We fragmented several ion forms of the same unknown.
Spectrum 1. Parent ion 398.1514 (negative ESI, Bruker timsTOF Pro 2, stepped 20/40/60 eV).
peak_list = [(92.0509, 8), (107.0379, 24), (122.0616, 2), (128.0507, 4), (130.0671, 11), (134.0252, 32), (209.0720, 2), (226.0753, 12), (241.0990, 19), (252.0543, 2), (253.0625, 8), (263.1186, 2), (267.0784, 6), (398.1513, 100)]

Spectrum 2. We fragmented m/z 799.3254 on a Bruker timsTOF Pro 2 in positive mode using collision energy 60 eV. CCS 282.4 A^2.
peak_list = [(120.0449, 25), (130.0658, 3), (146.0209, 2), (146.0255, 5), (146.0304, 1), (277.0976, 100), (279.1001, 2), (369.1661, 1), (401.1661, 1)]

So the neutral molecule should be 399.1587 from 398.1514 as [M-H]-; 399.1591 from 799.3254 as [2M+H]+.
1. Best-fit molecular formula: C24H21N3O3
2. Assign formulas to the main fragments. from the [M-H]- precursor, 241.0990 C14H13N2O2-, 226.0753 C13H10N2O2-, 134.0252 C7H4NO2-, 130.0671 C9H8N-, 107.0379 C6H5NO-
3. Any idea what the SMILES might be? c1(OC)ccccc1NC(=O)c1ccc(NC(=O)Cc2c[nH]c3ccccc23)cc1
